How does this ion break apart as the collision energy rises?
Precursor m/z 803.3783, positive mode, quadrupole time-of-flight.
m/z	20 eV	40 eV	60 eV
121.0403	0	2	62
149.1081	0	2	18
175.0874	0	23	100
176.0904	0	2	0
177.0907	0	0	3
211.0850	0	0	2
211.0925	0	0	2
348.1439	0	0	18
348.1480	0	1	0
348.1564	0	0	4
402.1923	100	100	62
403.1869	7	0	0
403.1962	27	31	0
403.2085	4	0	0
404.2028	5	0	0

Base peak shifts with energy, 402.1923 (C23H24N5O2+) first, then 175.0874 (C10H11N2O+) at the top of the ramp.
1. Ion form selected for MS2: [2M+H]+
2. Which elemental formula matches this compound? C23H23N5O2
3. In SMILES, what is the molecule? O=C(NCc1cccc(NC(=O)c2ccncc2)c1)c1ccc(NCC2CC2)nc1
